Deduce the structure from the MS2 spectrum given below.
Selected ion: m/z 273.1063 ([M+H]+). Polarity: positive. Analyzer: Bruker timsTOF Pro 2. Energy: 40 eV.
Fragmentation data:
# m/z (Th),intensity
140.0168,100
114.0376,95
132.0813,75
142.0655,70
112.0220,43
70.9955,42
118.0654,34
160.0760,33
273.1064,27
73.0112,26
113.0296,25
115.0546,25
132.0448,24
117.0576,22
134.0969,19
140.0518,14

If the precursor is [M+H]+, then M = 273.1063 - 1.0073 = 272.0990 Da.
30 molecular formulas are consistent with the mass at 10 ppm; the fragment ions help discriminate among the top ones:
C12H17FN2O2S -1.7 ppm, 87%
C15H16N2OS +2.5 ppm, 98%
C8H13FN8S +8.2 ppm, 74%
Going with C15H16N2OS here - most fragments fit it, +2.5 ppm off, RDBE 9.
MS2 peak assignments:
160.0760 C10H10NO+, loss of C5H7NS
142.0655 C10H8N+, loss of C5H9NOS
140.0168 C6H6NOS+, loss of C9H11N
132.0813 C9H10N+, loss of C6H7NOS
118.0654 C8H8N+, loss of C7H9NOS
115.0546 C9H7+, loss of C6H10N2OS
114.0376 C5H8NS+, loss of C10H9NO
113.0296 C5H7NS+, loss of C10H10NO
112.0220 C5H6NS+, loss of C10H11NO
Here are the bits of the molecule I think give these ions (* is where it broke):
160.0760 *C(=O)N1c2ccccc2CC1C
140.0168 *C(=O)c1sc(C)nc1C
132.0813 *N1c2ccccc2CC1C
118.0654 *C1Cc2ccccc2N1*
Final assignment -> 1-(2,4-dimethyl-1,3-thiazole-5-carbonyl)-2-methyl-2,3-dihydro-1H-indole, C15H16N2OS, Cc1nc(C)c(C(=O)N2c3ccccc3CC2C)s1
